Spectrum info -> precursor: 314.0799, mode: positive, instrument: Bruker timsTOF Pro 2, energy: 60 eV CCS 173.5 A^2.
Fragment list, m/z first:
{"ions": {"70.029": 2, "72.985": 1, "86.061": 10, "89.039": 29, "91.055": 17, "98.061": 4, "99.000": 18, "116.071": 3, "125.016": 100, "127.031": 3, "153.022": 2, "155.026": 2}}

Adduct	[M+H]+
Neutral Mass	313.0717
Candidate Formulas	C8H11F4N7S (-2.1 ppm), C14H16ClNO5 (+2.9 ppm), C9H16FN3O6S (-5.6 ppm); 59 CHNOPSFCl formulas within 10 ppm
Formula	C14H16ClNO5
Fragments	125.016 C7H6Cl+, 99.000 C5H4Cl+, 91.055 C7H7+, 89.039 C7H5+, 86.061 C4H8NO+
Diagnostic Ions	125.016 = chlorobenzyl
Groups	carboxylic acid, amide, benzene ring, morpholine, aryl chloride
Smiles	C1CN(C(=O)COc2ccc(Cl)c(C)c2)C(C(=O)O)CO1
